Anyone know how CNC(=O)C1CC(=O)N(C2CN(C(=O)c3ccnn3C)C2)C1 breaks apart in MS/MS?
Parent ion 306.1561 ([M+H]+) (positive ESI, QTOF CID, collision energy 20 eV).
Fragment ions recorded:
<mz_values>109.040 126.055 138.066 143.082 155.082 164.082 169.097 180.113 181.098 199.108 224.103 306.156</mz_values>
<intensity_values>29.8 20.9 25.2 12.8 29.5 57.0 25.2 11.8 56.3 100.0 17.1 58.5</intensity_values>
<assignment>"C5H5N2O+" "C6H8NO2+" "C6H8N3O+" "C6H11N2O2+" "C7H11N2O2+" "C8H10N3O+" "C8H13N2O2+" "C9H14N3O+" "C9H13N2O2+" "" "C10H14N3O3+" "C14H20N5O3+"</assignment>
Collision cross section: 173.4
